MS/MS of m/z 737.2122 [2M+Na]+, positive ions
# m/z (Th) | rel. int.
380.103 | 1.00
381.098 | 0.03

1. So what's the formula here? C16H18F3N3OS
2. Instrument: Bruker timsTOF Pro 2
3. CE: stepped 20/40/60 eV
4. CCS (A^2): 260.2
